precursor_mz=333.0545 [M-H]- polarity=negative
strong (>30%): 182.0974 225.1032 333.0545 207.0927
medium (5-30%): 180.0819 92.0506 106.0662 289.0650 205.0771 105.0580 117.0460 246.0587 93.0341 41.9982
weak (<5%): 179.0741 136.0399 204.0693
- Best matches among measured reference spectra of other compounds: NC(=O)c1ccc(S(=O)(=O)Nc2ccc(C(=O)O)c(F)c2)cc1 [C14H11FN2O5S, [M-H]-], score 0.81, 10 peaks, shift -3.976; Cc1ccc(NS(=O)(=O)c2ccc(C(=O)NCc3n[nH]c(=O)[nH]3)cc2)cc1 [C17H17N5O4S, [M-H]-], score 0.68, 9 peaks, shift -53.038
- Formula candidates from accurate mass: C10H21Cl2N2O4P (+0.5 ppm), C15H14N2O5S (-1.7 ppm), C14H17F2O3PS (+4.1 ppm); 51 CHNOPSFCl formulas within 5 ppm
- Formula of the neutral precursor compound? C15H14N2O5S
- Key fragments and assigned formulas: 289.0650 C14H13N2O3S-; 246.0587 C13H12NO2S-; 106.0662 C7H8N-; 105.0580 C7H7N-; 93.0341 C6H5O-; 92.0506 C6H6N-; 41.9982 CNO-
- Proposed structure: Cc1cc(NS(=O)(=O)c2ccc(C(N)=O)cc2)ccc1C(=O)O
- Instrument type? Orbitrap ID-X, MSn scans merged into one pseudo-MS2
- Energy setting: stepped or merged NCE 20/40/45/60
